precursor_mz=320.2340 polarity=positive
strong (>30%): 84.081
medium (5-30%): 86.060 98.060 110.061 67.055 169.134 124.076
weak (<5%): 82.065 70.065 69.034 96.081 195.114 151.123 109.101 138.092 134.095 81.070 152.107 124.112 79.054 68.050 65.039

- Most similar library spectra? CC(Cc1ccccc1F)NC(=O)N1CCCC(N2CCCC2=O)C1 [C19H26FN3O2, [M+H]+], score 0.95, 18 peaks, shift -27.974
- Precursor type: [M+H]+
- Formulas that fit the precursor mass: C11H29N9S (+0.2 ppm), C18H29N3O2 (+2.3 ppm), C17H34ClNO2 (-3.4 ppm), C11H26FN9O (+7.2 ppm), C16H28F3N3 (+10.0 ppm); 10 CHNOPSFCl formulas within 10 ppm
- Write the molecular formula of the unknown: C18H29N3O2
- In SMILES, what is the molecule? O=C(NCC1CC2CCC1C2)N1CCCC(N2CCCC2=O)C1
- Which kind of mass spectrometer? Bruker timsTOF Pro 2
- Collision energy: 60 eV
- CCS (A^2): 181.9
